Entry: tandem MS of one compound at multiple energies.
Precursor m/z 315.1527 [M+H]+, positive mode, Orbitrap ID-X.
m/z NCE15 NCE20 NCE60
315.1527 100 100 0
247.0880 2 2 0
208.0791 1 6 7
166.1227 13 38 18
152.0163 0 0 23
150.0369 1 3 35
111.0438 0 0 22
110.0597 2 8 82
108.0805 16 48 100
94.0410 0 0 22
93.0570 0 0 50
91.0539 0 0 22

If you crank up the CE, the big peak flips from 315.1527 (C18H23N2OS+) to 108.0805 (C7H10N+).
- List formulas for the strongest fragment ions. 166.1227 C10H16NO+, 152.0163 C7H6NOS+, 150.0369 C8H8NS+, 110.0597 C6H8NO+, 108.0805 C7H10N+, 94.0410 C6H6O+, 93.0570 C6H7N+, 91.0539 C7H7+
- Formula: C18H22N2OS
- Identify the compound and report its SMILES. CCCCOc1ccc(NC(=S)Nc2ccc(C)cc2)cc1
